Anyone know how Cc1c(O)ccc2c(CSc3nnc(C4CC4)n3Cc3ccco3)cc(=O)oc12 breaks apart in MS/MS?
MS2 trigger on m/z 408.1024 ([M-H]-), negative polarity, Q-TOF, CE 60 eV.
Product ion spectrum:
108.0565 17
131.0500 22
139.0208 45
140.0287 100
145.0290 8
159.0451 59
160.0528 91
164.0286 2
173.0484 3
187.0414 4
188.0474 14
188.0825 19
199.0392 7
200.0349 24
220.0552 8
231.0126 4
Ion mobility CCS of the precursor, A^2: 191.4
